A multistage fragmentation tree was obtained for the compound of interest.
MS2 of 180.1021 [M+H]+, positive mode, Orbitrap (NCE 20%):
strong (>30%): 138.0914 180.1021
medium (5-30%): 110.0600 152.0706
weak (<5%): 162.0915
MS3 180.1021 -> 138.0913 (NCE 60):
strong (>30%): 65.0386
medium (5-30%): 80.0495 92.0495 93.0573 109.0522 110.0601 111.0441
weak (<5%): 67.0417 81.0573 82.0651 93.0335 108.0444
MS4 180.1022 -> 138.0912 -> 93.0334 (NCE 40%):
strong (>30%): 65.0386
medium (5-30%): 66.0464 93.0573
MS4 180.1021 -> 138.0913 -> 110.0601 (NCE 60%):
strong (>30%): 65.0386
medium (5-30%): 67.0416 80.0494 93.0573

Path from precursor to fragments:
C10H14NO2+ -(C2H2O)-> C8H12NO+ -(C2H7N)-> C6H5O+
C10H14NO2+ -(C2H2O)-> C8H12NO+ -(C2H4)-> C6H8NO+
Formula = C10H13NO2
Smiles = CCOc1ccc(NC(C)=O)cc1
Name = phenacetin
